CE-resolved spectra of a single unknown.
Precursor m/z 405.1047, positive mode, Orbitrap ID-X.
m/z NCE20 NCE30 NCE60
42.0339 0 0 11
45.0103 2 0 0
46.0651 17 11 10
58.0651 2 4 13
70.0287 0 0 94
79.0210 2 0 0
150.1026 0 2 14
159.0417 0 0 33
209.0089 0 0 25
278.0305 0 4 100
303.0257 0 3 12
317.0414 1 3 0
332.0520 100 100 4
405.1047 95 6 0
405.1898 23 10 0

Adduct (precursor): [M+H]+. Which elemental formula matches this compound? C15H16ClF3N6O2. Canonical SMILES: CN(C)C(=O)Cn1nc2n(c1=O)CCN(c1ncc(C(F)(F)F)cc1Cl)C2.
